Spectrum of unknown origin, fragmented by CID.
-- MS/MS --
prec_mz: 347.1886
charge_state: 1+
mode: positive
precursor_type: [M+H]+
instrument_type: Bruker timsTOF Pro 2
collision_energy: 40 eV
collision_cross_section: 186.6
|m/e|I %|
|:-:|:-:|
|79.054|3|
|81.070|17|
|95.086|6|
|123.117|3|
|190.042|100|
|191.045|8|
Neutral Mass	346.1805
Precursor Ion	C18H24FN4O2+
Formula	C18H23FN4O2
Groups	amide; alcohol; benzene ring; aryl fluoride
Smiles	O=C(NC(CCO)C1CCCCC1)c1cnn(-c2ccc(F)cc2)n1
